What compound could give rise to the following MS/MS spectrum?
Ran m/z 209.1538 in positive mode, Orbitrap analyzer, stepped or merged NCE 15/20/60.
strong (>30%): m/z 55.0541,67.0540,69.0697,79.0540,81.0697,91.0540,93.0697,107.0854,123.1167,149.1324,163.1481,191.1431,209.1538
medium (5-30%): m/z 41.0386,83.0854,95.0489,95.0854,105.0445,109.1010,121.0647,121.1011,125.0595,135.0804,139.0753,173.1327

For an [M+H-H2O]+ ion, the uncharged species has mass 209.1538 + 17.0033 = 226.1571 Da.
A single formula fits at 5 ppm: C13H22O3 (+0.9 ppm; RDBE 3).
Here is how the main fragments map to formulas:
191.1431 C13H19O+, loss of water (H2O)
163.1481 C12H19+, loss of formic acid (or H2O + CO) (CH2O2)
149.1324 C11H17+, loss of C2H4O2
79.0540 C6H7+, loss of C7H14O2
55.0541 C4H7+, loss of C9H14O2
Thus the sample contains (2S)-2-(6-hydroxy-6-methyloctyl)-2H-furan-5-one (C13H22O3), drawn as CCC(C)(O)CCCCCC1C=CC(=O)O1.
What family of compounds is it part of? Organoheterocyclic compounds > Dihydrofurans > Furanones
Known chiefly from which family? Streptomycetaceae
